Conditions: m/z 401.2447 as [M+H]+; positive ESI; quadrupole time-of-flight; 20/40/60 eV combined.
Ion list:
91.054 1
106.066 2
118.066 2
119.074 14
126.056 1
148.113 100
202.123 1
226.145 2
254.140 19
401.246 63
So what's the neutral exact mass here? 400.2362
Q: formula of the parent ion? C23H33N2O4+
Annotate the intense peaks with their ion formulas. 254.140 C13H20NO4+; 148.113 C10H14N+; 119.074 C8H9N+
Assign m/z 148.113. C10H14N+
If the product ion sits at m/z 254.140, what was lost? C10H13N
What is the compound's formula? C23H32N2O4
Sum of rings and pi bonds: 9
What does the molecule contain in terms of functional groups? amide; lactam; benzene ring
Write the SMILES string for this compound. CCCc1ccc(N2CC(C(=O)N3CCOCC4(CCOCC4)C3)CC2=O)cc1
